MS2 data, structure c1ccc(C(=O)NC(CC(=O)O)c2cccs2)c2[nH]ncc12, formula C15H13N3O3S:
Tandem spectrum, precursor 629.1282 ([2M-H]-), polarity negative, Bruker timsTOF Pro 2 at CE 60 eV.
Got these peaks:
109.012	3
117.046	9
142.041	7
153.000	5
160.052	100
Collision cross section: 235.5
